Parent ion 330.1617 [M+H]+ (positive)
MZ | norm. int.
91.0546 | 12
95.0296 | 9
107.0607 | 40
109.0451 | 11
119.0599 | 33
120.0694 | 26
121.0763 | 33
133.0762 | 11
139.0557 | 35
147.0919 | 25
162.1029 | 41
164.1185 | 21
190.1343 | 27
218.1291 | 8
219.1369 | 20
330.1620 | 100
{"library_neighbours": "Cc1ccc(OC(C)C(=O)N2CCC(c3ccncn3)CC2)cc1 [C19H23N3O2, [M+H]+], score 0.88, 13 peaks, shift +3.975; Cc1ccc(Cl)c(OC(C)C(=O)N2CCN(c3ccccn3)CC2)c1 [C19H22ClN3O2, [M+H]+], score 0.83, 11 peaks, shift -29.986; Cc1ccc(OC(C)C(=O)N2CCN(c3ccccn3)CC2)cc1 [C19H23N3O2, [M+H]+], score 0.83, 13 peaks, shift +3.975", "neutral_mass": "329.1540", "candidate_formulas": "C18H20FN3O2 (+1.4 ppm), C8H18F3N9O2 (+2.6 ppm), C8H21F2N9OS (-4.1 ppm); 39 CHNOPSFCl formulas within 10 ppm", "formula": "C18H20FN3O2", "smiles": "CC(Oc1ccccc1F)C(=O)N1CCC(c2ccncn2)CC1", "instrument": "Bruker timsTOF Pro 2", "collision_energy": "20/40/60 eV combined", "ccs": "176.2"}
